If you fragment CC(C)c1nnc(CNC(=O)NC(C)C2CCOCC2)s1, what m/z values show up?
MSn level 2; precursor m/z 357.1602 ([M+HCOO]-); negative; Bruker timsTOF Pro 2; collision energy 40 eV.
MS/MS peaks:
87.001; 999
96.081; 136
102.039; 798
183.110; 360
183.115; 465
311.139; 113
